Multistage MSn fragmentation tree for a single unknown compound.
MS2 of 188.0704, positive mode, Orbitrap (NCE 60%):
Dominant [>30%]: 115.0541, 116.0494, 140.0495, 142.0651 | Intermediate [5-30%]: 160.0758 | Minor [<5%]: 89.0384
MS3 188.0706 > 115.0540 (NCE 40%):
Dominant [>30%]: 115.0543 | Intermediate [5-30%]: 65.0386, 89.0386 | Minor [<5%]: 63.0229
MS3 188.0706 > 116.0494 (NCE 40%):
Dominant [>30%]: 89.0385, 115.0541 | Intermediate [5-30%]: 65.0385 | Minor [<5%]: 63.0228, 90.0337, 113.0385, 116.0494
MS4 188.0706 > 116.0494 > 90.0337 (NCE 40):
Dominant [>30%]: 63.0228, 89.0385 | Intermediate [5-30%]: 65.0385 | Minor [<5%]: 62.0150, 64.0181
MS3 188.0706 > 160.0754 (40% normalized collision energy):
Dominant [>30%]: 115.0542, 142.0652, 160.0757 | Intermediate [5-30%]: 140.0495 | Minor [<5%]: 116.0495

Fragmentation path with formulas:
C11H10NO2+ -(CO)-> C10H10NO+
The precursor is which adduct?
[M+H]+
What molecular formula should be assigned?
C11H9NO2
SMILES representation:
n1c(C(=O)O)cc(C)c2ccccc12
